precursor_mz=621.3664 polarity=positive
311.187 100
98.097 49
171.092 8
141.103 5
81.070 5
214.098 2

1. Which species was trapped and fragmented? [2M+H]+
2. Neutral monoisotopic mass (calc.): 310.1794
3. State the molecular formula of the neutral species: C18H22N4O
4. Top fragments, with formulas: 311.187 C18H23N4O+, 171.092 C11H11N2+, 98.097 C6H12N+
5. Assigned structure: CC(NC(=O)N1CC2CCC1C2)c1cccc(-n2cccn2)c1
6. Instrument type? Bruker timsTOF Pro 2
7. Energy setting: stepped 20/40/60 eV
8. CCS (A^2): 240.7
